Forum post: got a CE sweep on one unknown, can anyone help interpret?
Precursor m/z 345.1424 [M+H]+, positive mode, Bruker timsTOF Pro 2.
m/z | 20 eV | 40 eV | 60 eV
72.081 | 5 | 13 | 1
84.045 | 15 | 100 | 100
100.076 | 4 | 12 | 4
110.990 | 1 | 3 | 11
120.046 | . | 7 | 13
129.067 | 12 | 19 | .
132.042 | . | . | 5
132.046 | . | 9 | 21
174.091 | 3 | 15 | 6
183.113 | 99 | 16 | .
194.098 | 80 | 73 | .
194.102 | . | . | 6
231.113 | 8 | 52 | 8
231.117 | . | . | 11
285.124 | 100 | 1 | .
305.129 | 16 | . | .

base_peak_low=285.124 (C16H17N2O3+); base_peak_high=84.045 (C4H6NO+)
Q: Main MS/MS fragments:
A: 305.129 C16H18FN2O3+, 285.124 C16H17N2O3+, 231.113 C13H15N2O2+, 183.113 C9H15N2O2+, 174.091 C11H12NO+, 129.067 C5H9N2O2+, 100.076 C5H10NO+, 84.045 C4H6NO+
Q: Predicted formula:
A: C16H19F3N2O3
Q: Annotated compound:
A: (2R)-5-oxo-N-{2-[2-(trifluoromethyl)phenoxy]butyl}pyrrolidine-2-carboxamide
Q: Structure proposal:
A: CCC(CNC(=O)C1CCC(=O)N1)Oc1ccccc1C(F)(F)F
